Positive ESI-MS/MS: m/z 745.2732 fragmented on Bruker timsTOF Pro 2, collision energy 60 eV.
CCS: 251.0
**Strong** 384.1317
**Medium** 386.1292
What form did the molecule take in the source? [2M+Na]+. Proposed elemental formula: C16H20ClN7O.
